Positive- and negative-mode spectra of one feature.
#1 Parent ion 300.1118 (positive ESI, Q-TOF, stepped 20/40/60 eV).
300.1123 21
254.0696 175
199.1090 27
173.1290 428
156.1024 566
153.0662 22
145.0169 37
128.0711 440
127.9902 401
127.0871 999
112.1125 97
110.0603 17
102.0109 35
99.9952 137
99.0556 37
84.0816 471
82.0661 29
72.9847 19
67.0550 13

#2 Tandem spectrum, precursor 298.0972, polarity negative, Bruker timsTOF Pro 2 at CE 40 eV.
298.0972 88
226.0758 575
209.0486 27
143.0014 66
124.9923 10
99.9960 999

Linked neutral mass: 299.1045 from 300.1118 as [M+H]+; 299.1045 from 298.0972 as [M-H]-
{"formula": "C13H18ClN3O3", "fragments": "from the [M+H]+ precursor, 173.1290 C8H17N2O2+; 156.1024 C8H14NO2+; 128.0711 C6H10NO2+; 127.0871 C6H11N2O+; 84.0816 C5H10N+", "smiles": "CCOC(=O)N1CCC(NC(=O)c2cc(Cl)c[nH]2)CC1", "name": "ethyl 4-(4-chloro-1H-pyrrole-2-amido)piperidine-1-carboxylate"}
